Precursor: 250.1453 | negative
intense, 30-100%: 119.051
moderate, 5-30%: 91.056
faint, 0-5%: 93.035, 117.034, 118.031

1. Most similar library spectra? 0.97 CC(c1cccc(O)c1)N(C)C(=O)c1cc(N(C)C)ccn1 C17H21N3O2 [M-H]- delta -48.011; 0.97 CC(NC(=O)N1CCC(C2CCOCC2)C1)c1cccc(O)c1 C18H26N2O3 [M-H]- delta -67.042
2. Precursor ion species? [M-H]-
3. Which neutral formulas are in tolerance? C7H21N7OS (-1.0 ppm), C14H21NO3 (+1.7 ppm), C11H22FNO4 (-2.8 ppm), C8H22N5O2P (+5.8 ppm); 8 CHNOPSFCl formulas within 10 ppm
4. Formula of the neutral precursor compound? C14H21NO3
5. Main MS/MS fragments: 119.051 C8H7O-, 93.035 C6H5O-, 91.056 C7H7-
6. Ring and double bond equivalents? 5
7. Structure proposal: CCN(CCCC(=O)O)C(C)c1cccc(O)c1
8. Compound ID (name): 4-{ethyl[1-(3-hydroxyphenyl)ethyl]amino}butanoic acid
9. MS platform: Bruker timsTOF Pro 2
10. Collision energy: 60 eV
11. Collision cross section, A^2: 158.7
